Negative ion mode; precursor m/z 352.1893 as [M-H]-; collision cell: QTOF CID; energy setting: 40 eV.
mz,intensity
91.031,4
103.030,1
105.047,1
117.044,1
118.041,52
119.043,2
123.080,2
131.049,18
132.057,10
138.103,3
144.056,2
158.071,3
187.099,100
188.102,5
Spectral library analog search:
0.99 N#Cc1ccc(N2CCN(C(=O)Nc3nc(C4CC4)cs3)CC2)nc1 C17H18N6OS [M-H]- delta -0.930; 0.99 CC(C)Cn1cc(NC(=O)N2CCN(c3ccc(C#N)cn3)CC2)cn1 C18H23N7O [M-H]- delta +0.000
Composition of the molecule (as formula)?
C18H23N7O
Which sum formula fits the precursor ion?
C18H22N7O-
Top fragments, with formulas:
187.099 C10H11N4-, 138.103 C7H12N3-, 132.057 C7H6N3-, 118.041 C6H4N3-, 91.031 C5H3N2-
Q: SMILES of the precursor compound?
CCCc1cc(NC(=O)N2CCN(c3ccc(C#N)cn3)CC2)n(C)n1
